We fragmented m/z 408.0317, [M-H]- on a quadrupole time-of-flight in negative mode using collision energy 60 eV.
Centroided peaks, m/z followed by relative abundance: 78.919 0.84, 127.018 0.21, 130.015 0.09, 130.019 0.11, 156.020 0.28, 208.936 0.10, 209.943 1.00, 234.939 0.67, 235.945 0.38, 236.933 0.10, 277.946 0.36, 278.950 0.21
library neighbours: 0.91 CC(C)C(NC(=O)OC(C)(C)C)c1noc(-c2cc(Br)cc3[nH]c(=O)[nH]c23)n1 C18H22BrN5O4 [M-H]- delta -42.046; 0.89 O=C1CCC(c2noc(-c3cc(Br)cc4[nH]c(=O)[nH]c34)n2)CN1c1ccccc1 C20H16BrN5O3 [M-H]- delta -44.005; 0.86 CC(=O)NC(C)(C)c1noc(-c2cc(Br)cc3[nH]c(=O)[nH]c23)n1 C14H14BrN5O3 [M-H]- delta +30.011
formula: C15H16BrN5O4
fragments: 278.950 C9H4BrN4O2-; 208.936 C7H2BrN2O-; 130.019 C7H2N2O-; 78.919 Br-
diagnostic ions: 78.919 = bromide
smiles: CC(C)(C)OC(=O)NCc1noc(-c2cc(Br)cc3[nH]c(=O)[nH]c23)n1
name: tert-butyl N-{[5-(6-bromo-2-oxo-2,3-dihydro-1H-1,3-benzodiazol-4-yl)-1,2,4-oxadiazol-3-yl]methyl}carbamate
